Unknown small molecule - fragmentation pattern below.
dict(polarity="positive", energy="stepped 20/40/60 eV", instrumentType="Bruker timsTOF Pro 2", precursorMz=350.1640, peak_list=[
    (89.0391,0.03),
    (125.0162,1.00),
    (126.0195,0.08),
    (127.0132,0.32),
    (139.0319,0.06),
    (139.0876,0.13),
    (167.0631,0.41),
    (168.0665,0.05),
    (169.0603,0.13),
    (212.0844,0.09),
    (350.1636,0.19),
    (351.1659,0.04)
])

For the [M+H]+ case the neutral comes to 350.1640 - 1.0073 = 349.1567 Da.
formula_candidates=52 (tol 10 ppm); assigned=C18H24ClN3O2; error=+2.9 ppm; rdbe=8
Interpreting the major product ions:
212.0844 C11H15ClNO+, loss of C7H10N2O
167.0631 C10H12Cl+, loss of C8H13N3O2
139.0876 C7H11N2O+, loss of C11H14ClNO
125.0162 C7H6Cl+, loss of C11H19N3O2; chlorobenzyl
89.0391 C7H5+, loss of C11H20ClN3O2
Explained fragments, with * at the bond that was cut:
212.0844 *NC(=O)C(C)(C)Cc1cccc(Cl)c1
167.0631 *C(C)(C)Cc1cccc(Cl)c1
139.0876 *CCc1nc(C(C)C)no1
125.0162 *Cc1cccc(Cl)c1
Which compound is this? 3-(3-chlorophenyl)-2,2-dimethyl-N-{2-[3-(propan-2-yl)-1,2,4-oxadiazol-5-yl]ethyl}propanamide, C18H24ClN3O2, SMILES CC(C)c1noc(CCNC(=O)C(C)(C)Cc2cccc(Cl)c2)n1.
